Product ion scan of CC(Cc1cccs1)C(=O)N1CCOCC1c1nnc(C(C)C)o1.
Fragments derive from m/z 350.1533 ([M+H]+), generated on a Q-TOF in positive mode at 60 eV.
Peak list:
86.0613:436[C4H8NO+] 91.0553:31 97.0116:999[C5H5S+] 113.0719:208[C5H9N2O+] 125.0429:161[C7H9S+]
CCS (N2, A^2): 176.8
